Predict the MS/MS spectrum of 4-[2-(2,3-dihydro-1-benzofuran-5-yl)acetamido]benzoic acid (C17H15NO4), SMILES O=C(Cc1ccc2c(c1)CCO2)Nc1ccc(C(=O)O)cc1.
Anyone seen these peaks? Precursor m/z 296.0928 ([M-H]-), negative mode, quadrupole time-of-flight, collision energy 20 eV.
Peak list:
mz  rel. int.  assignment
92.051  10  C6H6N-
133.066  3  C9H9O-
162.020  6  C8H4NO3-
252.103  100  C16H14NO2-
296.093  69  C17H14NO4-
Collision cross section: 166.8
